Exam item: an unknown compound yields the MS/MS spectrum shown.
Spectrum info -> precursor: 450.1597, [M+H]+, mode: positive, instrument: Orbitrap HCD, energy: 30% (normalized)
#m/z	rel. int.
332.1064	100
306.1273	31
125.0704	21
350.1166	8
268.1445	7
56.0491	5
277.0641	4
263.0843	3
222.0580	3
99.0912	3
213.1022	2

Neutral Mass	449.1522
Fragments	350.1166 C22H14N4O+; 332.1064 C16H18N3O3S+; 306.1273 C15H20N3O2S+; 268.1445 C16H18N3O+; 263.0843 C13H15N2O2S+; 125.0704 C6H9N2O+; 56.0491 C3H6N+
Formula	C23H23N5O3S
Rdbe	15
Groups	nitrile; sulfonamide; urea; benzene ring
Smiles	CC1=C(c2ccccc2)S(=O)(=O)N=C1N1CCCN(C(=O)Nc2cccc(C#N)c2)CC1
Name	N-(3-CYANOPHENYL)-4-(4-METHYL-1,1-DIOXIDO-5-PHENYL-3-ISOTHIAZOLYL)-1,4-DIAZEPANE-1-CARBOXAMIDE
